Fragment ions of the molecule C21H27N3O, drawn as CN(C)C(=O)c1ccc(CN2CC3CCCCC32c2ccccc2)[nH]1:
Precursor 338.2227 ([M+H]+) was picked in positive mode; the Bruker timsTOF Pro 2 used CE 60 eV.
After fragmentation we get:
S [>30%]	78.034,106.029
M [5-30%]	80.050,91.055,108.045,123.092,129.071,151.087
W [<5%]	82.066
